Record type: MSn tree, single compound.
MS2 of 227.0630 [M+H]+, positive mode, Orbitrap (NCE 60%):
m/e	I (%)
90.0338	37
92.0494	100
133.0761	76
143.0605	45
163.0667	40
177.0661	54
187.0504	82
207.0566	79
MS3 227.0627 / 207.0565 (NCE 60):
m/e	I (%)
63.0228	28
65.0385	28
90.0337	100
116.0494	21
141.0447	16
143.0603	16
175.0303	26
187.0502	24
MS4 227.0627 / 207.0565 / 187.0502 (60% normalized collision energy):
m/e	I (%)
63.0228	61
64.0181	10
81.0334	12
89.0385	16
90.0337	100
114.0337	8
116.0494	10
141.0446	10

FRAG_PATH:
C10H9F2N2O2+, minus FH gives C10H8FN2O2+, minus FH gives C10H7N2O2+
Question: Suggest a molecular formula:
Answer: C10H8F2N2O2
Question: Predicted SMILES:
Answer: Cn1c(C(F)F)nc2cc(C(=O)O)ccc21
